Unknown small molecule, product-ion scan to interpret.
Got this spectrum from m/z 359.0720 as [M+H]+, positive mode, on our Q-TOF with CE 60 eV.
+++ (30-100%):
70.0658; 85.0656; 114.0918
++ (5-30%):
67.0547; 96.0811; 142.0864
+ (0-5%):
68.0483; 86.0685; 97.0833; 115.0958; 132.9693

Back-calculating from [M+H]+, 359.0720 - 1.0073 yields a neutral mass of 358.0647 Da.
Allowing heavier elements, C13H19BrN4O3 fits at +1.9 ppm (RDBE 6).
Given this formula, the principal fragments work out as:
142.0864 C7H12NO2+, loss of C6H8BrN3O
114.0918 C6H12NO+, loss of C7H8BrN3O2
96.0811 C6H10N+, loss of C7H10BrN3O3
85.0656 C5H9O+, loss of C8H11BrN4O2
70.0658 C4H8N+, loss of C9H12BrN3O3
68.0483 C4H6N+, loss of C9H14BrN3O3
67.0547 C5H7+, loss of C8H13BrN4O3
For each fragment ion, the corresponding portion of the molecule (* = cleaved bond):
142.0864 *CN1CCCCC(O)C1=O
85.0656 *CCCCC(*)O
Spectrum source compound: O=C(CN1CCCCC(O)C1=O)NCCn1cc(Br)cn1, C13H19BrN4O3.
Closely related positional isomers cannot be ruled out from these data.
